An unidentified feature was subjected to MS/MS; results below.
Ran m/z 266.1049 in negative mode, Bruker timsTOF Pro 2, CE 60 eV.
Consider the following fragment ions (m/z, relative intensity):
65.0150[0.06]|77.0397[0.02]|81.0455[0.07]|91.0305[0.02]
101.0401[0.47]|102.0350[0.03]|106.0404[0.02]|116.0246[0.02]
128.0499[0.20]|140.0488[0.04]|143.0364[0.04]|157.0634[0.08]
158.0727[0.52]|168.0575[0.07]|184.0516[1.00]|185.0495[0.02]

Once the [M-H]- adduct is accounted for, M = 266.1049 + 1.0073 = 267.1122 Da.
10 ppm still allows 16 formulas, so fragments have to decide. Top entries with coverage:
C6H15ClFN9 -0.5 ppm, 98%
C14H13N5O +0.6 ppm, 98%
C11H14FN5O2 -3.7 ppm, 63%
C12H18N3O2P -5.6 ppm, 61%
C7H18N5O4P +9.5 ppm, 95%
Parsimony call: C14H13N5O (+0.6 ppm, RDBE 11) beats C6H15ClFN9, which covers the fragments equally but needs more heteroatom kinds.
MS2 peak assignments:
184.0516 C10H6N3O-, loss of C4H6N2
168.0575 C10H6N3-, loss of C4H6N2O
158.0727 C9H8N3-, loss of C5H4N2O
128.0499 C9H6N-, loss of C5H6N4O
81.0455 C4H5N2-, loss of C10H7N3O
65.0150 C3HN2-, loss of C11H11N3O
Answer: C14H13N5O, Cn1cc(C(=O)Nc2cc(-c3ccccc3)n[nH]2)cn1
